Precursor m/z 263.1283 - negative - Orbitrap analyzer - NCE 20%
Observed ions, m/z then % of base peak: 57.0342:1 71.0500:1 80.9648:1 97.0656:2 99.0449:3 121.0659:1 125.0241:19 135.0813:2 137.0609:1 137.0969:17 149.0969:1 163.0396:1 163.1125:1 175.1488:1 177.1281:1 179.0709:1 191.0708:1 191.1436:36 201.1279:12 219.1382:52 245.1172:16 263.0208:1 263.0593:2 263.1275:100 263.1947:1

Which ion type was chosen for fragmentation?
[M-H]-
Based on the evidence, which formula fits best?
C15H20O4
Annotated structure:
CC1=CCCC(C)C(=O)CC2=C(C)C(=O)OC2(O)C1
What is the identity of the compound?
(9E)-11a-hydroxy-3,6,10-trimethyl-6,7,8,11-tetrahydro-4H-cyclodeca[b]furan-2,5-dione
Usual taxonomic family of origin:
Zingiberaceae
